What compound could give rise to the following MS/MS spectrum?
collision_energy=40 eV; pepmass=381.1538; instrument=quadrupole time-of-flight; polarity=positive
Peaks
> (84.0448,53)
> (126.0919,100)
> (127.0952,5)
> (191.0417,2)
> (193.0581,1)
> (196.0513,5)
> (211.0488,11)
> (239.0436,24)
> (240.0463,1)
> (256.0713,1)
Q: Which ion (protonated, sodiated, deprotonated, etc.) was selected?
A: [M+H]+
Q: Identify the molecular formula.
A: C18H19F3N4O2
Q: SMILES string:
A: CC(C)N1CC(NC(=O)c2cccc(-n3nccc3C(F)(F)F)c2)CC1=O
Q: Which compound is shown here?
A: N-[5-oxo-1-(propan-2-yl)pyrrolidin-3-yl]-3-[5-(trifluoromethyl)-1H-pyrazol-1-yl]benzamide
